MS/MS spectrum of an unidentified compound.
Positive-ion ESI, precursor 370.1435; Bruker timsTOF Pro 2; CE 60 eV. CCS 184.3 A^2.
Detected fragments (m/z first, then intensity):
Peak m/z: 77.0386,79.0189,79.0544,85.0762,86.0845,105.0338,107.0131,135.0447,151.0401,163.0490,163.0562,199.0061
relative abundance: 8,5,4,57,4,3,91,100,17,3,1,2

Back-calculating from [M+H]+, 370.1435 - 1.0073 yields a neutral mass of 369.1362 Da.
Of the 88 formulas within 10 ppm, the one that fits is C16H23N3O5S (+1.0 ppm, RDBE 7).
Annotated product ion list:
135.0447 C8H7O2+, loss of C8H17N3O3S
107.0131 C6H3O2+, loss of C10H21N3O3S
86.0845 C4H10N2+, loss of C12H14NO5S
85.0762 C4H9N2+, loss of C12H15NO5S
79.0544 C6H7+, loss of C10H17N3O5S
79.0189 C5H3O+, loss of C11H21N3O4S
77.0386 C6H5+, loss of C10H19N3O5S; phenyl
Substructure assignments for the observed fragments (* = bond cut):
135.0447 *c1ccc2c(c1)OCCO2
86.0845 *N1CCN(*)CC1
85.0762 *N1CCN(*)CC1
Verdict: 4-(2,3-dihydro-1,4-benzodioxine-6-sulfonyl)-N-propylpiperazine-1-carboxamide, formula C16H23N3O5S, SMILES CCCNC(=O)N1CCN(S(=O)(=O)c2ccc3c(c2)OCCO3)CC1.
